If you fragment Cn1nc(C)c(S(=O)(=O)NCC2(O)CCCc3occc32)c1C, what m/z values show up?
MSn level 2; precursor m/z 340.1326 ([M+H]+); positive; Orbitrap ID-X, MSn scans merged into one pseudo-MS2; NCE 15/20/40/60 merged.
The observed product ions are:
m/z 56.0493 <407>(C3H6N+) 77.0384 <195>(C6H5+) 95.0490 <138>(C6H7O+) 103.0541 <261>(C8H7+) 109.0758 <122>(C6H9N2+) 110.0836 <633>(C6H10N2+) 111.0915 <311>(C6H11N2+) 131.0490 <379>(C9H7O+) 148.0756 <1000>(C9H10NO+) 173.0380 <518>(C6H9N2O2S+) 322.1220 <919>(C15H20N3O3S+) 340.1324 <371>(C15H22N3O4S+)
